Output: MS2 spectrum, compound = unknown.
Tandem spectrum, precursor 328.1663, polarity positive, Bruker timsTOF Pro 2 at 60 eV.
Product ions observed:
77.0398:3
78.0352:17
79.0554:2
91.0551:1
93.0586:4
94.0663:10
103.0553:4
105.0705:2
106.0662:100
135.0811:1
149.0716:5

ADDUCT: [M+H]+
FORMULA: C18H21N3O3
SMILES: COc1cccc2c1OCC(NC(=O)NCCc1ccccn1)C2
